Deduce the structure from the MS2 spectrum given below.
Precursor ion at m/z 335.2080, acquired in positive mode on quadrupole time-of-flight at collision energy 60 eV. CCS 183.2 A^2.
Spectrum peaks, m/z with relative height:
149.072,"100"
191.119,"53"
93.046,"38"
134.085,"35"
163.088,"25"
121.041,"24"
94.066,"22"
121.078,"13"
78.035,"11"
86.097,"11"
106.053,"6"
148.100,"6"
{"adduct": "[M+H]+", "precursor_ion": "C17H27N4O3+", "formula": "C17H26N4O3", "groups": "amide; methoxy; aniline nitrogen; pyridine; pyrrolidine", "smiles": "CCCN(CC)c1ccc(C(=O)N2CC(OC)CC2C(N)=O)cn1"}
